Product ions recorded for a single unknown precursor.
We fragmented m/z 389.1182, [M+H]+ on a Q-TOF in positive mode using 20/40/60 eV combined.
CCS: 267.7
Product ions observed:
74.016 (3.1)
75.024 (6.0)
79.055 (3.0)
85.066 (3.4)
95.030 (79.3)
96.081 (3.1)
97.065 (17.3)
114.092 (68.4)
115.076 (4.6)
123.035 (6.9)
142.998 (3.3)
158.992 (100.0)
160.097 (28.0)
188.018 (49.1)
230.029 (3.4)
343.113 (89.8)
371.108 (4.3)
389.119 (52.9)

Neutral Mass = 388.1104
Precursor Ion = C16H22FN2O6S+
Fragments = 343.113 C15H20FN2O4S+, 158.992 C6H4FO2S+, 95.030 C6H4F+
Neutral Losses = CH2O2 (formic acid (or H2O + CO)) to 343.113
Formula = C16H21FN2O6S
Groups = carboxylic acid, amide, sulfonamide, benzene ring, aryl fluoride
Smiles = O=C(CCNS(=O)(=O)c1ccc(F)cc1)NC(C(=O)O)C1CCCOC1
Name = 2-[3-(4-fluorobenzenesulfonamido)propanamido]-2-(oxan-3-yl)acetic acid
